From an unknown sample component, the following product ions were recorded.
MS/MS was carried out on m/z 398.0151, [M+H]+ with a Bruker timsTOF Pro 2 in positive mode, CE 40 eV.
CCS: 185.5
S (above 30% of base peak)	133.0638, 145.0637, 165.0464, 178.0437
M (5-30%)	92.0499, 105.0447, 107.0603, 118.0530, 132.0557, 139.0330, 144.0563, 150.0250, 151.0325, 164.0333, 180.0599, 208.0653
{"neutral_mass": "397.0070", "precursor_ion": "C14H13ClN5O3S2+", "fragments": "208.0653 C8H10N5S+; 92.0499 C6H6N+", "formula": "C14H12ClN5O3S2", "rdbe": "11", "groups": "phenol, aniline nitrogen, sulfonamide, thioether, benzene ring, aryl chloride", "smiles": "CSc1nnnn1-c1cccc(NS(=O)(=O)c2cccc(Cl)c2O)c1", "name": "3-chloro-2-hydroxy-N-{3-[5-(methylsulfanyl)-1H-1,2,3,4-tetrazol-1-yl]phenyl}benzene-1-sulfonamide"}
